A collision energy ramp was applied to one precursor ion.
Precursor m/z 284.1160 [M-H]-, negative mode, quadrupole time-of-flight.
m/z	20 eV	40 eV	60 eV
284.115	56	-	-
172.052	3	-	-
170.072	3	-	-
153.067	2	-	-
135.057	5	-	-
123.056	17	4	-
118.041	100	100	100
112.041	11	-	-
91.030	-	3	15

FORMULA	C14H15N5O2
SMILES	Cc1noc(C2OCCC2CNc2cccnc2C#N)n1
